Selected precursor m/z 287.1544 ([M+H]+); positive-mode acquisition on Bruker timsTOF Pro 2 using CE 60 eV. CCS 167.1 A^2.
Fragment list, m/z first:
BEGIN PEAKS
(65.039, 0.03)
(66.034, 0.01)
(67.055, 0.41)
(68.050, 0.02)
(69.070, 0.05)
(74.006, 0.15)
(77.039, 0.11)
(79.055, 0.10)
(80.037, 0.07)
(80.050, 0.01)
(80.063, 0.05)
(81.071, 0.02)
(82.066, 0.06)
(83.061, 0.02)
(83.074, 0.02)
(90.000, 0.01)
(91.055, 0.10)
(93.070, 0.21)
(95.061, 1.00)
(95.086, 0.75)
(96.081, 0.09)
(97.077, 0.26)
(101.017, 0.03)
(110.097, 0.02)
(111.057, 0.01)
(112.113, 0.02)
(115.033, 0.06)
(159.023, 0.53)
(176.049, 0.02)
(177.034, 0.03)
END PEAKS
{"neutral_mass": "286.1463", "precursor_ion": "C12H23N4O2S+", "fragments": "159.023 C5H7N2O2S+; 97.077 C5H9N2+; 95.086 C7H11+; 95.061 C5H7N2+; 67.055 C5H7+", "formula": "C12H22N4O2S", "rdbe": "4", "groups": "primary amine; sulfonamide; imidazole", "smiles": "Cc1nc(S(=O)(=O)NC2CCCCC2CN)cn1C"}
